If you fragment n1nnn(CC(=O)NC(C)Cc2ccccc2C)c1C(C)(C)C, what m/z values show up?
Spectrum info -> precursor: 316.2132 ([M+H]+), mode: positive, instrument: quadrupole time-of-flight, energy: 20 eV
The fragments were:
≤ 5 %: [173.0971 [C12H13O+]; 176.1078 [C11H14NO+]]
5–30 %: [145.1020; 148.1133 [C10H14N+]; 156.1138; 190.1234 [C12H16NO+]; 205.1342; 232.1447]
> 30 %: [105.0704 [C8H9+]; 133.1019 [C10H13+]; 288.2075; 316.2136 [C17H26N5O+]]
Collision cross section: 181.1
